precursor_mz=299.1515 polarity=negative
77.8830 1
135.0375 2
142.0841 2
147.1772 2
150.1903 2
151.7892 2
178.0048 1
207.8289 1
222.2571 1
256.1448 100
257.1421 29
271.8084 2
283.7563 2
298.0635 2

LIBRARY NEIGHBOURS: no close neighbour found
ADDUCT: [M-H]-
FORMULA: C16H20N4O2
PRECURSOR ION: C16H19N4O2-
GROUPS: amide, primary amine, benzene ring, piperidine
SMILES: CC1CCCN(C(=O)c2ccc(-c3ncon3)cc2)C1CN
NAME: 1-{3-methyl-1-[4-(1,2,4-oxadiazol-3-yl)benzoyl]piperidin-2-yl}methanamine
INSTRUMENT: Bruker timsTOF Pro 2
COLLISION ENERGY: 20 eV
CCS: 183.1
